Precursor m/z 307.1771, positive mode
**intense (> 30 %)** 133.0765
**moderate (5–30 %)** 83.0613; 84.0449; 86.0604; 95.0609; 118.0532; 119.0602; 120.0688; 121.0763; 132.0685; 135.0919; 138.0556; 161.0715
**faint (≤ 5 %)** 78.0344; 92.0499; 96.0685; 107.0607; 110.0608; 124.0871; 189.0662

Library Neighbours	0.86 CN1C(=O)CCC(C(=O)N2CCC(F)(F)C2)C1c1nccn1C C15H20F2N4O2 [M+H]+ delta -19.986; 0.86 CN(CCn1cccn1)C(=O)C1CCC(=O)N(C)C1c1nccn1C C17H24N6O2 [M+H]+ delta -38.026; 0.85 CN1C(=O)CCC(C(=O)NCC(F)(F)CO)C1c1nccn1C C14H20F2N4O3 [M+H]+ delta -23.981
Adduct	[M+H]+
Formula	C15H22N4O3
Precursor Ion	C15H23N4O3+
Fragments	161.0715 C9H9N2O+, 135.0919 C8H11N2+, 133.0765 C8H9N2+, 121.0763 C7H9N2+, 120.0688 C7H8N2+, 95.0609 C5H7N2+, 84.0449 C4H6NO+, 83.0613 C4H7N2+
Groups	amide, lactam, imidazole
Smiles	C1CCON(C(=O)C2CCC(=O)N(C)C2c2nccn2C)C1
Instrument	Bruker timsTOF Pro 2
Collision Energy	60 eV
Ccs	169.1
